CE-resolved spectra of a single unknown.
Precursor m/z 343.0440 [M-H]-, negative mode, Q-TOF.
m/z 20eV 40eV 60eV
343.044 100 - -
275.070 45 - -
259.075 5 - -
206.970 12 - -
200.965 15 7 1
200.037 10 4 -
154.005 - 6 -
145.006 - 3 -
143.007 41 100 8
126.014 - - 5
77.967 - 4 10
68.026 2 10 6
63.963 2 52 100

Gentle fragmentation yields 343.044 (C13H13ClFN4O2S-) as the main ion, while stronger fragmentation makes 63.963 (O2S-) the main ion.
1. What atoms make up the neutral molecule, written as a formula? C13H14ClFN4O2S
2. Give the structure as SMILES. O=S(=O)(Cc1cc(Cl)ccc1F)NC1CCCn2ncnc21
